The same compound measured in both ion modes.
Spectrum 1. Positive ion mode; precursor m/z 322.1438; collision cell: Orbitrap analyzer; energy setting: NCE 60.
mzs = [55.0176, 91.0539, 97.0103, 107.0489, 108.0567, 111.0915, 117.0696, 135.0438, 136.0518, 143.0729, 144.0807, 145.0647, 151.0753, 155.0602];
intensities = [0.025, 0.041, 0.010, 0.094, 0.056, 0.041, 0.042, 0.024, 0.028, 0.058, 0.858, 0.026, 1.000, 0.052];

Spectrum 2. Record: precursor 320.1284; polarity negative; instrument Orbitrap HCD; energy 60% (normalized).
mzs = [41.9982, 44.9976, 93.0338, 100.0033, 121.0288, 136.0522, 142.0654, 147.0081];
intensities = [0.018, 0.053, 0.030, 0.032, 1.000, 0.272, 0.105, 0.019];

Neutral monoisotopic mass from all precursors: 321.1365 from 322.1438 as [M+H]+, 321.1357 from 320.1284 as [M-H]-.
{"formula": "C20H19NO3", "fragments": "from the [M+H]+ precursor, 151.0753 C9H11O2+, 144.0807 C10H10N+, 143.0729 C10H9N+, 108.0567 C7H8O+, 107.0489 C7H7O+", "smiles": "COc1ccc(CC(=O)Nc2cccc3ccccc23)cc1OC", "name": "2-(3,4-dimethoxyphenyl)-N-naphthalen-1-ylacetamide"}
